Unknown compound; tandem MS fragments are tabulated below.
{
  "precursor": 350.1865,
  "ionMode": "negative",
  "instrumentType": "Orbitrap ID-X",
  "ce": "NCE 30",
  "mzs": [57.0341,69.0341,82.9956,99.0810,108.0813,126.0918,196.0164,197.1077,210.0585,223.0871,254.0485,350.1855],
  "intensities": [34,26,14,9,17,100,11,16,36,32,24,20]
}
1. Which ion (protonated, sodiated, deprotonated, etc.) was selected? [M-H]-
2. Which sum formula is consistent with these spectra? C21H25N3O2
3. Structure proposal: Cc1ccc(Cc2ccccn2)cc1NC(=O)N1CCOC2(CCC2)C1
